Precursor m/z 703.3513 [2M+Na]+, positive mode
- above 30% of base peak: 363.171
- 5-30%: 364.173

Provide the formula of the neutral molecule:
C18H21FN6
Peak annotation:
363.171 C18H21FN6Na+
Which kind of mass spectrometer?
Bruker timsTOF Pro 2
Collision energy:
40 eV
Collision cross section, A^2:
285.2
